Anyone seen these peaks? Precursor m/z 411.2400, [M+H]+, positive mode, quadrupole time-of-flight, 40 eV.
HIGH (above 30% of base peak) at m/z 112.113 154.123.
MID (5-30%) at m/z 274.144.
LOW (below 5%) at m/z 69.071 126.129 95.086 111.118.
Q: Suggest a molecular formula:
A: C23H30N4O3
Q: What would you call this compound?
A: 1-(2,6-dimethylpiperidin-1-yl)-2-{4-[3-(1H-pyrazol-1-yl)pyrrolidine-1-carbonyl]phenoxy}ethan-1-one
Q: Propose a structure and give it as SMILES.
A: CC1CCCC(C)N1C(=O)COc1ccc(C(=O)N2CCC(n3cccn3)C2)cc1
